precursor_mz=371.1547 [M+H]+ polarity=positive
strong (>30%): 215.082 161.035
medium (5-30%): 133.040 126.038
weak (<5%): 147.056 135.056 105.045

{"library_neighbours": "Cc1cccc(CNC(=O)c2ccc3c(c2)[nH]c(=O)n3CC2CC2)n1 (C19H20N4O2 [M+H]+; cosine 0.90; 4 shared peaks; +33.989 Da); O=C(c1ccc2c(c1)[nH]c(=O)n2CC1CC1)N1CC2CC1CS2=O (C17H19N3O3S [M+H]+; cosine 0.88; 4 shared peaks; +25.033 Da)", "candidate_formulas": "C16H23FN4O3S (-0.2 ppm), C13H28Cl2N6S (+0.3 ppm), C19H22N4O2S (+2.9 ppm), C14H25F6O2P (-6.0 ppm), C18H27Cl2F3 (+8.7 ppm); 91 CHNOPSFCl formulas within 10 ppm", "formula": "C19H22N4O2S", "smiles": "Cc1csc(CCN(C)C(=O)c2ccc3c(c2)[nH]c(=O)n3CC2CC2)n1", "instrument": "Bruker timsTOF Pro 2", "collision_energy": "40 eV", "ccs": "196.9"}
